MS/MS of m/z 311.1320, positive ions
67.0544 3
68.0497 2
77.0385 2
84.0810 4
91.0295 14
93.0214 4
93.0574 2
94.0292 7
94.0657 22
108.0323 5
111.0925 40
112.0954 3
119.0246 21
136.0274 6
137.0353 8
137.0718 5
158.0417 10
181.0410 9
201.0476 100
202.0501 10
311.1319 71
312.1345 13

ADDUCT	[M+H]+
NEUTRAL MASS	310.1241
CANDIDATE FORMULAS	C14H16F2N4O2 (+1.9 ppm), C8H18F4N4O4 (-5.5 ppm), C17H23FS2 (+7.1 ppm), C16H23ClN2S (-7.5 ppm), C13H18N4O5 (-9.7 ppm); 38 CHNOPSFCl formulas within 10 ppm
FORMULA	C14H16F2N4O2
FRAGMENTS	201.0476 C8H7F2N2O2+, 111.0925 C6H11N2+, 91.0295 C5H3N2+
DIAGNOSTIC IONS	84.0810 = tetrahydropyridinium (piperidine type)
GROUPS	nitrile; urea; pyridine; piperidine
SMILES	N#CC1CCN(C(=O)Nc2cccc(OCC(F)F)n2)CC1
INSTRUMENT	Bruker timsTOF Pro 2
COLLISION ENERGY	stepped 20/40/60 eV
CCS	173.2
